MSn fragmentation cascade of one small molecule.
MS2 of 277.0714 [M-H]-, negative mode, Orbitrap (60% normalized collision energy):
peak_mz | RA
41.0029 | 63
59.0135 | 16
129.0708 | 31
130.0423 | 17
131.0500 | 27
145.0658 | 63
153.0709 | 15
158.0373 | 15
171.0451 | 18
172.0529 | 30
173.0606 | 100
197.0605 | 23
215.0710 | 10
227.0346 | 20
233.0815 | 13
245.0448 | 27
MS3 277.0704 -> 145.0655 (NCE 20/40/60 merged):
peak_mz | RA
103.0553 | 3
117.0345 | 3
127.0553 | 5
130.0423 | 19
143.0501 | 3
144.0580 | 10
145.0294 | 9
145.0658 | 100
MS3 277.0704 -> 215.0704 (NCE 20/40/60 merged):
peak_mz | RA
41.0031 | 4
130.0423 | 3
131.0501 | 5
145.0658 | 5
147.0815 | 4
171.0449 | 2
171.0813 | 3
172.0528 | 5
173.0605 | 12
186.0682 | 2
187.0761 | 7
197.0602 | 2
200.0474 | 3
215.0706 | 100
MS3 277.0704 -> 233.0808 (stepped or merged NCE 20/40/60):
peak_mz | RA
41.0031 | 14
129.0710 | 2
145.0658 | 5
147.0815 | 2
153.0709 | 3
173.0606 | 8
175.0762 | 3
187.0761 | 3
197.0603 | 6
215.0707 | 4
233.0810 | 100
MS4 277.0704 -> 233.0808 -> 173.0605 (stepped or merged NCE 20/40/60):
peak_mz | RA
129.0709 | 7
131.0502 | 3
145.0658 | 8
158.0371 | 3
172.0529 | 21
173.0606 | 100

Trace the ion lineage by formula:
C14H13O6- -(C4H4O5)-> C10H9O-
C14H13O6- -(CH2O3)-> C13H11O3-
C14H13O6- -(CO2)-> C13H13O4- -(C2H4O2)-> C11H9O2-
FORMULA: C14H14O6
SMILES: O1C(=O)c2c(O)cc(O)cc2C2=CC(O)C(O)CC12C
REPORTED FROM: Alternaria alternata
